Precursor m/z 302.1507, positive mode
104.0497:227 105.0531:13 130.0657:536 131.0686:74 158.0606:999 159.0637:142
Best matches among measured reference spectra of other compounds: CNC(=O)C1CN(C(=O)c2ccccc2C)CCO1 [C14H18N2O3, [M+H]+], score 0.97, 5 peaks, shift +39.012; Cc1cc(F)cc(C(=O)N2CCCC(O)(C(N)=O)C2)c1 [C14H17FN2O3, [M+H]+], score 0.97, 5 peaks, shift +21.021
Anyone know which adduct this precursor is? [M+H]+
Deduce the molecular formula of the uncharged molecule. C16H19N3O3
Major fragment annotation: 158.0606 C10H8NO+; 130.0657 C9H8N+
Connectivity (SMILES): NC(=O)C1(O)CCN(Cc2cnc(-c3ccccc3)o2)CC1
Instrument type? Bruker timsTOF Pro 2
Energy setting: 40 eV
CCS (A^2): 173.9
